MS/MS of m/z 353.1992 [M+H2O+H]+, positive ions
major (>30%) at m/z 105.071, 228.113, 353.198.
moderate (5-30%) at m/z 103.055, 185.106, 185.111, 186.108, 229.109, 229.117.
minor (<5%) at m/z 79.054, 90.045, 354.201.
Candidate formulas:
C8H25F2N8O2P (+2.2 ppm), C17H23FN4O2 (+2.6 ppm), C18H32Cl2O (-5.0 ppm), C14H27FN4O2S (-7.5 ppm), C22H23FN2 (-9.5 ppm); 32 CHNOPSFCl formulas within 10 ppm
What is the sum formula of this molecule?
C17H23FN4O2
Number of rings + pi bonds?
8
Suggested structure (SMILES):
NC(=O)C1CCN(C(=O)NCC2CCN(c3ccc(F)cc3)C2)C1
Instrument:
Bruker timsTOF Pro 2
Which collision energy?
20/40/60 eV combined
Collision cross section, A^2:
184.5
